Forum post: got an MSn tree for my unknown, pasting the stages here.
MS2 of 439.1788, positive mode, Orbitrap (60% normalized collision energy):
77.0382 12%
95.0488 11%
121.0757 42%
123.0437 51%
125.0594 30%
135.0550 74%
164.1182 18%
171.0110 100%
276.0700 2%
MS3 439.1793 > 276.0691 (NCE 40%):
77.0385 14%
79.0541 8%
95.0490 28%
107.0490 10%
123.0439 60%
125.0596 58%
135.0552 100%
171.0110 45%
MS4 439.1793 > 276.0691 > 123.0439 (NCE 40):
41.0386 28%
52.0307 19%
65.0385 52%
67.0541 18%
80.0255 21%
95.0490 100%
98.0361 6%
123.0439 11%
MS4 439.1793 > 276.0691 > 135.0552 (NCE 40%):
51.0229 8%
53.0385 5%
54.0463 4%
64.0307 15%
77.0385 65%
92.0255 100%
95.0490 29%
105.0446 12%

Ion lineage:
C23H27N4O3S+ -(C9H13N3)-> C14H14NO3S+
Q: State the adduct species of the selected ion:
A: [M+H]+
Q: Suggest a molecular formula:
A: C23H26N4O3S
Q: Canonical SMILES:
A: COc1ccc(S(=O)(=O)Nc2ccc(CN3CCN(c4ccccn4)CC3)cc2)cc1
